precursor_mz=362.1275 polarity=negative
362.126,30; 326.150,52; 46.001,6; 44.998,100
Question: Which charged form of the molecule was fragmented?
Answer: [M+Cl]-
Question: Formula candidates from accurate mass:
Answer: C18H21N3O3 (-0.6 ppm), C10H25N5O5S (+1.4 ppm), C11H27ClN5O2P (-3.0 ppm), C11H18FN9O2 (+4.1 ppm); 18 CHNOPSFCl formulas within 5 ppm
Question: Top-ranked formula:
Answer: C18H21N3O3
Question: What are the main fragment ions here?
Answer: 326.150 C18H20N3O3-
Question: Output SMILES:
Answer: O=C(Nc1ccccc1)c1ccc(=O)n(CCN2CCOCC2)c1
Question: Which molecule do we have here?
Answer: 1-[2-(MORPHOLIN-4-YL)ETHYL]-6-OXO-N-PHENYL-1,6-DIHYDROPYRIDINE-3-CARBOXAMIDE
Question: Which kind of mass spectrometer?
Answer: Orbitrap ID-X
Question: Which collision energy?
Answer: NCE 15
